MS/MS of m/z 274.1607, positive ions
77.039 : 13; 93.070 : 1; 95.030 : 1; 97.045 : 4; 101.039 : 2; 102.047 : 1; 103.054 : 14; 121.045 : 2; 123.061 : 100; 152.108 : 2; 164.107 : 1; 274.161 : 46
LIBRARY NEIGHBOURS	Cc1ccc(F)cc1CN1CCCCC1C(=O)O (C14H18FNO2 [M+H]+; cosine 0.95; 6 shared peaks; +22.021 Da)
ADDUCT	[M+H-NH3]+
CANDIDATE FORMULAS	C17H23FN2O (+1.8 ppm), C12H23F5N2 (+6.3 ppm), C12H26N4O2S (+8.0 ppm); 13 CHNOPSFCl formulas within 10 ppm
FORMULA	C17H23FN2O
FRAGMENTS	123.061 C8H8F+; 103.054 C8H7+; 77.039 C6H5+
SMILES	Cc1cc(F)ccc1CN(C)C(=O)C1CC2CC(N)C2C1
INSTRUMENT	Bruker timsTOF Pro 2
COLLISION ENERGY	stepped 20/40/60 eV
CCS	161.6
